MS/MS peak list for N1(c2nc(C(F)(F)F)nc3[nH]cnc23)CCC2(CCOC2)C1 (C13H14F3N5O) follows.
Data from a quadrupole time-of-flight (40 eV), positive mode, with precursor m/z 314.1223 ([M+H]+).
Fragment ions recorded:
```text
81.0701 5 <C6H9+>
91.0550 3
93.0703 3 <C7H9+>
97.0647 3 <C6H9O+>
119.0355 7 <C5H3N4+>
126.0914 19 <C7H12NO+>
169.0327 12
184.0441 3
196.0435 23
204.0497 6 <C6H5F3N5+>
216.0498 66 <C7H5F3N5+>
268.0819 3 <C11H9F3N5+>
284.1122 3 <C12H13F3N5+>
294.1170 19 <C13H14F2N5O+>
296.1135 3 <C13H13F3N5+>
314.1230 100 <C13H15F3N5O+>
```
